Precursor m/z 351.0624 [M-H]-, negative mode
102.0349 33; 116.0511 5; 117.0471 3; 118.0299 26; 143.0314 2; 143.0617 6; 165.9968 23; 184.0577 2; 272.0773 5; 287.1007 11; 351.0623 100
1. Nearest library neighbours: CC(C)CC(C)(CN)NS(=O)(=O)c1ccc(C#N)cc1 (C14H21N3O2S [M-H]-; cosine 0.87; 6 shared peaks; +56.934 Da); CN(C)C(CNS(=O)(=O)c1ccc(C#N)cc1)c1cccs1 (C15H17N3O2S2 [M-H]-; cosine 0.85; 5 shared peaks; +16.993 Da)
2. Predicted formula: C16H14F2N2O3S
3. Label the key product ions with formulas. 165.9968 C7H4NO2S-; 116.0511 C8H6N-; 102.0349 C7H4N-
4. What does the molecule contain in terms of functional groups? nitrile; sulfonamide; benzene ring
5. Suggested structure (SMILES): CC(NS(=O)(=O)c1ccc(C#N)cc1)c1cccc(OC(F)F)c1
6. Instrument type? Bruker timsTOF Pro 2
7. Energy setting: 20/40/60 eV combined
8. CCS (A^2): 174.3
